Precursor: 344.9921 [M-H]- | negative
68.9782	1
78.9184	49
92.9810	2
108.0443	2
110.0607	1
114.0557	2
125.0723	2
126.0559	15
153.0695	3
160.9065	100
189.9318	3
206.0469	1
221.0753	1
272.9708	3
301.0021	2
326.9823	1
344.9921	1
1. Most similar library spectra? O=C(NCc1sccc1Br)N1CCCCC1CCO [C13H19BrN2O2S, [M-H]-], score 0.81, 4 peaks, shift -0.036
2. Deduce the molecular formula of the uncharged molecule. C12H15BrN2O3S
3. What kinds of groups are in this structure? carboxylic acid, amide, tertiary amine, pyrrolidine, thiophene, aryl bromide
4. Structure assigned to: (2R)-1-({[(4-bromothiophen-2-yl)methyl]carbamoyl}methyl)pyrrolidine-2-carboxylic acid
5. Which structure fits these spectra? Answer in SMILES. O=C(CN1CCCC1C(=O)O)NCc1cc(Br)cs1
6. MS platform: Bruker timsTOF Pro 2
7. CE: 40 eV
8. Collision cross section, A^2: 173.3
